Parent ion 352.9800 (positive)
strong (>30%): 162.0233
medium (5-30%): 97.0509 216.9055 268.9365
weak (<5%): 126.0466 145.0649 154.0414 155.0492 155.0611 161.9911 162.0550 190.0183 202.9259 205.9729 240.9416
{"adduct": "[M+H]+", "formula": "C13H10BrClN4O", "precursor_ion": "C13H11BrClN4O+", "fragments": "268.9365 C11H7BrClO+, 190.0183 C11H7ClO+, 162.0233 C10H7Cl+, 155.0492 C11H7O+, 97.0509 C3H5N4+", "groups": "benzene ring, furan, aryl chloride, aryl bromide", "name": "N-{[5-(4-bromo-2-chlorophenyl)furan-2-yl]methyl}-1H-1,2,4-triazol-3-amine", "smiles": "Clc1cc(Br)ccc1-c1ccc(CNc2ncn[nH]2)o1", "instrument": "Orbitrap ID-X", "collision_energy": "NCE 60"}
